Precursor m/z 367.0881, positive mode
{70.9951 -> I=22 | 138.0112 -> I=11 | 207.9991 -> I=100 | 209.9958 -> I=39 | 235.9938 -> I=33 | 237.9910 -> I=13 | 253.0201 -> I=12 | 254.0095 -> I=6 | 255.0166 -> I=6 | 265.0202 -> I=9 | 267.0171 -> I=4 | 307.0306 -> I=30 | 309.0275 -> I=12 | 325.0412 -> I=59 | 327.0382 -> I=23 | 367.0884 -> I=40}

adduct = [M+H]+
formula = C17H19ClN2O3S
smiles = CC(C)OC(=O)CCNC(=O)Cc1csc(-c2ccc(Cl)cc2)n1
instrument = Bruker timsTOF Pro 2
collision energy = 20/40/60 eV combined
ccs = 193.4
